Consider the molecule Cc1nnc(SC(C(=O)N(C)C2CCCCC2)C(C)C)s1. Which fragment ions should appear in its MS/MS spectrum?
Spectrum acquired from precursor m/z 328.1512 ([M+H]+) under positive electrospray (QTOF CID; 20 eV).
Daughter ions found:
83.086   2% [C6H11+] / 140.108   5% [C8H14NO+] / 187.037   11% [C7H11N2S2+] / 196.171   2% [C12H22NO+] / 215.032   100% [C8H11N2OS2+] / 328.152   4% [C15H26N3OS2+]
Ion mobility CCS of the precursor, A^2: 177.7
